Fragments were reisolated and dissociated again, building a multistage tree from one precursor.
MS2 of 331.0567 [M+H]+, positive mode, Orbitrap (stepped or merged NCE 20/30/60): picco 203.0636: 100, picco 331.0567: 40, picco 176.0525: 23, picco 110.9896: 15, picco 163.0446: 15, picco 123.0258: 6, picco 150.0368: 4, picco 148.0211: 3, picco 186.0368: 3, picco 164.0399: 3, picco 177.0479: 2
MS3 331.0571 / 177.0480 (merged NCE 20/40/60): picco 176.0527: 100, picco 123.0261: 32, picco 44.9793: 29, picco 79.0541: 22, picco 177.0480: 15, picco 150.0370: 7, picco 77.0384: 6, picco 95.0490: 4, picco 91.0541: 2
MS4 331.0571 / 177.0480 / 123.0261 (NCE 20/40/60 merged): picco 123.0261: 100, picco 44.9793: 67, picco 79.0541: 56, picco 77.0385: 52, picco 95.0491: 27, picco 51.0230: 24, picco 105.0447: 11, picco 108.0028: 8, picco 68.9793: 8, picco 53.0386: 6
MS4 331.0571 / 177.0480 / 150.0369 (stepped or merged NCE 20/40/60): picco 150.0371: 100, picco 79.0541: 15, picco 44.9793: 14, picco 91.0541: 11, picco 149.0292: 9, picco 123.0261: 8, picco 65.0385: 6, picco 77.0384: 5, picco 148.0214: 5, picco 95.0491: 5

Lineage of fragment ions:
C16H15N2O2S2+, minus C7H6O2S gives C9H9N2S+, minus C2H2N2 gives C7H7S+
C16H15N2O2S2+, minus C7H6O2S gives C9H9N2S+, minus CHN gives C8H8NS+
{"formula": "C16H14N2O2S2", "smiles": "C1C(OC(=O)c2ccsc2)CN1c1nc2c(C)cccc2s1"}
